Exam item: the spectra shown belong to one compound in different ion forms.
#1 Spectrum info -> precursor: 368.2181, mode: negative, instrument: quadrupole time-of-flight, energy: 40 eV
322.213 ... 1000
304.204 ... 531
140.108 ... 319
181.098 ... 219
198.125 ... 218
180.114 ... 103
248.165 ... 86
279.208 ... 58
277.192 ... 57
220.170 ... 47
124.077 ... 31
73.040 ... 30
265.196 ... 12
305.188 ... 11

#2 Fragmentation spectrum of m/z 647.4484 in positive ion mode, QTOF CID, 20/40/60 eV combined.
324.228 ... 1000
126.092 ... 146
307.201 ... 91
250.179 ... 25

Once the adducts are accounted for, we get 323.2199 from 368.2181 as [M+HCOO]-, 323.2206 from 647.4484 as [2M+H]+.
Chemical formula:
C17H29N3O3
For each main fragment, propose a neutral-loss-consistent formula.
from the [2M+H]+ precursor, 324.228 C17H30N3O3+; 307.201 C17H27N2O3+; 126.092 C7H12NO+
Give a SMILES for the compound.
NC(=O)CNC(=O)C1CCC(NC(=O)CC2CCCCC2)CC1
